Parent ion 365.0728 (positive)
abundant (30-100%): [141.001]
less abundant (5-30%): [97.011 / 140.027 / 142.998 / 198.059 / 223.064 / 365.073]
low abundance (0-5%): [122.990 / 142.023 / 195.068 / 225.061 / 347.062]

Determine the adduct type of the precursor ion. [M+H]+. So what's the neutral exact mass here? 364.0648. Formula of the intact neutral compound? C17H17ClN2O3S. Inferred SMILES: CN(Cc1csc(C(=O)O)c1)C1CCN(c2ccccc2Cl)C1=O. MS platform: Bruker timsTOF Pro 2. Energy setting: 20/40/60 eV combined. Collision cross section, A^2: 185.8.
